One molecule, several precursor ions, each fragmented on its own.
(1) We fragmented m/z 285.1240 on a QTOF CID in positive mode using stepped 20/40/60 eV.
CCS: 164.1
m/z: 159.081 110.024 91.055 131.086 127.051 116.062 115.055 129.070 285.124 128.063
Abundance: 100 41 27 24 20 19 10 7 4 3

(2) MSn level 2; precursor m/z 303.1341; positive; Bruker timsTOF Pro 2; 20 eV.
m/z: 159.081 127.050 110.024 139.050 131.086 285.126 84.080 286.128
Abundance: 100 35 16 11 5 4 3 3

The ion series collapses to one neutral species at 302.1273 from 285.1240 as [M+H-H2O]+, 302.1268 from 303.1341 as [M+H]+.
{"formula": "C16H18N2O4", "fragments": "from the [M+H]+ precursor, 159.081 C11H11O+; 139.050 C6H7N2O2+; 131.086 C10H11+; 127.050 C5H7N2O2+; 110.024 C5H4NO2+", "smiles": "C(CNC(=O)c1ncoc1C)(Cc1cccc(C)c1)C(=O)O"}
